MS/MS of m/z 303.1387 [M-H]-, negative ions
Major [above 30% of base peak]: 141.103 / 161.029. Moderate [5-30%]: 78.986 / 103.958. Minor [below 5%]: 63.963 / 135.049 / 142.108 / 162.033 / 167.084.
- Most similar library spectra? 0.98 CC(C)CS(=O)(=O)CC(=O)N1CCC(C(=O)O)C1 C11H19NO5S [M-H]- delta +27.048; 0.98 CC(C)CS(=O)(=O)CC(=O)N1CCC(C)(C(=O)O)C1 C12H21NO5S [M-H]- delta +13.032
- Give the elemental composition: C13H24N2O4S
- Annotate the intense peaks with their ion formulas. 161.029 C6H9O3S-, 141.103 C7H13N2O-, 103.958 C2O3S-
- Annotated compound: 6-methyl-1-[2-(2-methylpropanesulfonyl)acetyl]piperidine-3-carboxamide
- SMILES: CC(C)CS(=O)(=O)CC(=O)N1CC(C(N)=O)CCC1C
- Which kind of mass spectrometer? Bruker timsTOF Pro 2
- Which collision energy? 40 eV
- CCS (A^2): 172.9
